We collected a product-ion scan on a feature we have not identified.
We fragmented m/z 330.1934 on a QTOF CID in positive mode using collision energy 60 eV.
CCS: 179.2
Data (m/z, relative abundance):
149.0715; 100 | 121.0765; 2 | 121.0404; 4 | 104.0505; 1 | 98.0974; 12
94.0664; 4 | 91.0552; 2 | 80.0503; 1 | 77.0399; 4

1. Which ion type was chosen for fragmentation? [M+H]+
2. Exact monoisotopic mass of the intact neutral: 329.1852
3. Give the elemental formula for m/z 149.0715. C8H9N2O+
4. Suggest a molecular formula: C17H23N5O2
5. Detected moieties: amide; pyrazole
6. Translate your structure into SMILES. Cc1nc(C2CCCCCN2C(=O)c2[nH]nc3c2CCCC3)no1
7. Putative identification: 3-[2-(5-methyl-1,2,4-oxadiazol-3-yl)azepane-1-carbonyl]-4,5,6,7-tetrahydro-2H-indazole
